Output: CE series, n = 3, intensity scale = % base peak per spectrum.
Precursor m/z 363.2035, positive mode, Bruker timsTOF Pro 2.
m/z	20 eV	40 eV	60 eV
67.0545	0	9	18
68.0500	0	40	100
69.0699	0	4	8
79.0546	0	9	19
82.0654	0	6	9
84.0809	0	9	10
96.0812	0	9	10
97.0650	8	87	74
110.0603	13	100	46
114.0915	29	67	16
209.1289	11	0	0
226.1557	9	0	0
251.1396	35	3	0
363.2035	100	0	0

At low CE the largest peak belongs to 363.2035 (C18H27N4O4+); by high CE, 68.0500 (C4H6N+) is largest.
How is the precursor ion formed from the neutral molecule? [M+H]+. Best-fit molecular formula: C18H26N4O4. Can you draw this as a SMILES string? Cc1noc(C)c1CC(=O)NC(c1nc(C(C)C)no1)C1CCOCC1.
